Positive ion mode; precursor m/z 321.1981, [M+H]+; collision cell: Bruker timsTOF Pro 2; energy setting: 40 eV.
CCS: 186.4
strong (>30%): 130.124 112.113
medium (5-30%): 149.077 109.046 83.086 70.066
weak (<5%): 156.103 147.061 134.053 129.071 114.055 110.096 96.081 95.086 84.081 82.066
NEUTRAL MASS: 320.1900
PRECURSOR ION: C18H26FN2O2+
FRAGMENTS: 149.077 C10H10F+, 130.124 C7H16NO+, 112.113 C7H14N+, 109.046 C7H6F+, 96.081 C6H10N+, 95.086 C7H11+, 83.086 C6H11+, 70.066 C4H8N+
DIAGNOSTIC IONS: 109.046 = fluorobenzyl, 84.081 = tetrahydropyridinium (piperidine type)
FORMULA: C18H25FN2O2
RDBE: 7
GROUPS: alcohol; urea; benzene ring; piperidine; aryl fluoride
SMILES: CC1(CO)CCN(C(=O)NC2CC(c3ccc(F)cc3)C2)CC1
NAME: 4-(hydroxymethyl)-4-methyl-N-[(1r,3r)-3-(4-fluorophenyl)cyclobutyl]piperidine-1-carboxamide
